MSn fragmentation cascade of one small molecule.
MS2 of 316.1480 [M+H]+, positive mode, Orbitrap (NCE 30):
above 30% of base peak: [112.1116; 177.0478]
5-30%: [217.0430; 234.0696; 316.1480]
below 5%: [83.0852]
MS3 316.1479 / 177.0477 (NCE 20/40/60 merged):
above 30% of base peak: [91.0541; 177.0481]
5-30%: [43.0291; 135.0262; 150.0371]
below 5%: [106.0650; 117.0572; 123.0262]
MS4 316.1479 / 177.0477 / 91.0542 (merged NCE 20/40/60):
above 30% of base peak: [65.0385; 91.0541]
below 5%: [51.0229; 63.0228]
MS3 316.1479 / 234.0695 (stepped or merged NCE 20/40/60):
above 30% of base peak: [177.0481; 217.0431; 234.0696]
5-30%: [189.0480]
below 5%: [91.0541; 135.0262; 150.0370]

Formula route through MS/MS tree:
C17H22N3OS+, minus C8H13NO gives C9H9N2S+
C17H22N3OS+, minus C6H10 gives C11H12N3OS+
{"formula": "C17H21N3OS", "smiles": "O=C(CNC1CCCCC1)Nc1nc(-c2ccccc2)cs1"}
